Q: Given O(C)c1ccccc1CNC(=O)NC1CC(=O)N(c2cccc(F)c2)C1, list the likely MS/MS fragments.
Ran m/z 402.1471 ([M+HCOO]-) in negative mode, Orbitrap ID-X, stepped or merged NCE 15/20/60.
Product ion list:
# high, 30-100%
44.9976, 356.1406 [C19H19FN3O3-]
# mid, 5-30%
41.9980 [CNO-], 176.0508, 402.1462
# low, 0-5%
147.0555 [C8H7N2O-], 151.0669 [C8H8FN2-], 179.0817 [C9H11N2O2-]
